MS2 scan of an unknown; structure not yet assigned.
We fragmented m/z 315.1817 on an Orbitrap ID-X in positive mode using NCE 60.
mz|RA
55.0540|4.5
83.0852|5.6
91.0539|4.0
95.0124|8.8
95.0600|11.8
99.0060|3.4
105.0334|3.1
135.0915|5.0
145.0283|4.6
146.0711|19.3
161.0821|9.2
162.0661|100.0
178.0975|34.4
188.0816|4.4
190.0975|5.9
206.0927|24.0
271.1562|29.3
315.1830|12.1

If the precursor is [M+H]+, then M = 315.1817 - 1.0073 = 314.1744 Da.
Candidates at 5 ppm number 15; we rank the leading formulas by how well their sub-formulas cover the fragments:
C17H22N4O2 +0.5 ppm, 100%
C12H23ClN8 +3.2 ppm, 86%
C14H23FN4O3 -3.2 ppm, 40%
C17H22N4O2 accounts for the largest share of fragment intensity and is selected (+0.5 ppm, RDBE 9).
Interpretation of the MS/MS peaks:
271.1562 C15H19N4O+, loss of C2H4O
161.0821 C8H9N4+, loss of C9H14O2
146.0711 C8H8N3+, loss of C9H15NO2
135.0915 C8H11N2+, loss of C9H12N2O2
95.0600 C5H7N2+, loss of C12H16N2O2
83.0852 C6H11+, loss of C11H12N4O2
55.0540 C4H7+, loss of C13H16N4O2
Bond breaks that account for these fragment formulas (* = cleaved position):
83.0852 *C1CCCCC1
The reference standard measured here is 4-[4-(5-CYCLOHEXYL-1,2,4-OXADIAZOL-3-YL)PYRIDIN-2-YL]MORPHOLINE, C17H22N4O2, c1cc(-c2noc(C3CCCCC3)n2)cc(N2CCOCC2)n1.
